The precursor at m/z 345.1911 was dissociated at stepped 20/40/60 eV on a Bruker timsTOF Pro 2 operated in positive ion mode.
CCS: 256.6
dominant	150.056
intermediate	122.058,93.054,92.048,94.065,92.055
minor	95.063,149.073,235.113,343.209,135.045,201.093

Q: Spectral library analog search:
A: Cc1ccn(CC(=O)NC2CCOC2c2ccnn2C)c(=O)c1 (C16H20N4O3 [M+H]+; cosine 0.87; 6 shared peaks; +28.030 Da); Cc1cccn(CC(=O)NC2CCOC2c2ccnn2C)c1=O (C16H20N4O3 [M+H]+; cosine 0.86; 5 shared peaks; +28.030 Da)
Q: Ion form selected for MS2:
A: [M+H]+
Q: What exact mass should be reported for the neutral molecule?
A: 344.1848
Q: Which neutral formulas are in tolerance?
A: C18H24N4O3 (-3.0 ppm), C13H27F3N4OS (-5.6 ppm), C15H27F3O5 (+8.0 ppm); 44 CHNOPSFCl formulas within 10 ppm
Q: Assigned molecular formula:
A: C18H24N4O3
Q: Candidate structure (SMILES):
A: Cc1nc(C2(NC(=O)Cn3cccc(C)c3=O)CCCCCC2)no1
